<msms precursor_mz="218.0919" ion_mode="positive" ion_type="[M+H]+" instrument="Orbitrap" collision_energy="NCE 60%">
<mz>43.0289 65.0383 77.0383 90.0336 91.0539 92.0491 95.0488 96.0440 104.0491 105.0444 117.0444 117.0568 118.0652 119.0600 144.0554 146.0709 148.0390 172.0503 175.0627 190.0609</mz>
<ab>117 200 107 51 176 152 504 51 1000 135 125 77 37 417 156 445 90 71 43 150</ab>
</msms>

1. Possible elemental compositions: C8H15ClF3N (+0.5 ppm), C6H12ClN7 (+1.6 ppm), C11H11N3O2 (-2.3 ppm); 4 CHNOPSFCl formulas within 5 ppm
2. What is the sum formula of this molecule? C11H11N3O2
3. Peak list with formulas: 190.0609 C9H8N3O2+, 146.0709 C8H8N3+, 144.0554 C8H6N3+, 95.0488 C6H7O+, 77.0383 C6H5+
4. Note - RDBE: 8
5. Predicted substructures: carboxylic acid, benzene ring
6. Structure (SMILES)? OC(=O)c1ccc(-c2nncn2CC)cc1
